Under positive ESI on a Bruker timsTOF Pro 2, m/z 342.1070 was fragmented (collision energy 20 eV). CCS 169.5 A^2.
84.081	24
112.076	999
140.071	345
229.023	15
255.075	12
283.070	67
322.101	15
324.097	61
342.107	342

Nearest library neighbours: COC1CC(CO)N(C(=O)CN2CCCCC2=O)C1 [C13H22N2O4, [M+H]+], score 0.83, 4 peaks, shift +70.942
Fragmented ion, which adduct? [M+H]+
Monoisotopic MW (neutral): 341.0987
Chemical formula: C15H14F3N3O3
Fragment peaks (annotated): 324.097 C15H13F3N3O2+; 283.070 C13H10F3N2O2+; 112.076 C6H10NO+
Elucidated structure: CNC(=O)C1(c2nc(-c3ccccc3OC(F)(F)F)no2)CCC1
